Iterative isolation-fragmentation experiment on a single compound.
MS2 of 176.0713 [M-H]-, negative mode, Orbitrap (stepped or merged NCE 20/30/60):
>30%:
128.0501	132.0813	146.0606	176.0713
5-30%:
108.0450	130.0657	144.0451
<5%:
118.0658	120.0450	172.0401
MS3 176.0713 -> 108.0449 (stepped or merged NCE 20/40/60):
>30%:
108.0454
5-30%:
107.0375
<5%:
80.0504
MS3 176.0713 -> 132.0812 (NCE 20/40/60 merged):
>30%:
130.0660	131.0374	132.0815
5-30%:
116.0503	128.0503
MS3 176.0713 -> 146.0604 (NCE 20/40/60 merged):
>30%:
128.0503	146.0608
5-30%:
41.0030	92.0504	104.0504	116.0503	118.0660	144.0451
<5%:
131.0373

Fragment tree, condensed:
C10H10NO2- -(C4H4O)-> C6H6NO-
C10H10NO2- -(CO2)-> C9H10N-
C10H10NO2- -(CH2O)-> C9H8NO-
Formula	C10H11NO2
Smiles	O=C(O)c1ccnc2c1CCCC2
